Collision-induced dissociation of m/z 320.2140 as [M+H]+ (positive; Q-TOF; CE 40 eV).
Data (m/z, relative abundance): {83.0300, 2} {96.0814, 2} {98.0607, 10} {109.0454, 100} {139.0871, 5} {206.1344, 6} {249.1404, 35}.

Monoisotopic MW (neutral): 319.2060. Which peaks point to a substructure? 109.0454 = fluorobenzyl. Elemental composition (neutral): C18H26FN3O. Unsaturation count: 7. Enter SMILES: C1CCCN1C(=O)NCC1CCN(Cc2ccccc2F)CC1.
